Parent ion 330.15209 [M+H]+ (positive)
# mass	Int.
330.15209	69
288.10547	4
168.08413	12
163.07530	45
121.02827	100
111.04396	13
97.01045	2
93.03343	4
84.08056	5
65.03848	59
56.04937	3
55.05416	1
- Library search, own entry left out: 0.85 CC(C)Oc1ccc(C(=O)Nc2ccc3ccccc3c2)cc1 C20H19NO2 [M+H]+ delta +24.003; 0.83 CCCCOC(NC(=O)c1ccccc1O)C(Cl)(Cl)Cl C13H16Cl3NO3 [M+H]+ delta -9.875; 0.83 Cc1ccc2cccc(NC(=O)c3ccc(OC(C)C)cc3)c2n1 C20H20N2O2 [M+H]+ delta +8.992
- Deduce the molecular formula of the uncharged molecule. C19H23NO2S
- functional_groups: amide; benzene ring; piperidine; thiophene
- Translate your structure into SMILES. s1ccc(C2CCN(C(=O)c3ccc(OC(C)C)cc3)CC2)c1
- MS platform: Orbitrap ID-X, MSn scans merged into one pseudo-MS2
- Energy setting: merged NCE 20/30/40/60
